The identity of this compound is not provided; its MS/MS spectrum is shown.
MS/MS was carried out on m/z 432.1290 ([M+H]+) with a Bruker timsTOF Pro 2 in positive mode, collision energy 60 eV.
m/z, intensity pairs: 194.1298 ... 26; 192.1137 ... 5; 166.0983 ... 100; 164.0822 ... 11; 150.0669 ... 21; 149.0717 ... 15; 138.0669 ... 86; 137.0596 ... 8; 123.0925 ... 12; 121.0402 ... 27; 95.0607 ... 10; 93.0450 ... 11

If [M+H]+ is correct, the neutral compound is 432.1290 - 1.0073 = 431.1217 Da.
Allowing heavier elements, C21H26BrN3O2 fits at +2.1 ppm (RDBE 10).
Which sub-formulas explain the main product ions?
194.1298 C10H16N3O+, loss of C11H11BrO
166.0983 C8H12N3O+, loss of C13H15BrO
149.0717 C8H9N2O+, loss of C13H18BrNO
123.0925 C7H11N2+, loss of C14H16BrNO2
121.0402 C6H5N2O+, loss of C15H22BrNO
Fragment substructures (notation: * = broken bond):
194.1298 *NC(=O)c1ccc(N(CC)CC)nc1
121.0402 *NC(=O)c1ccc(*)nc1
Taken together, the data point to N-[4-(3-bromophenyl)oxan-4-yl]-6-(diethylamino)pyridine-3-carboxamide (C21H26BrN3O2; Brc1cccc(C2(NC(=O)c3ccc(N(CC)CC)nc3)CCOCC2)c1).
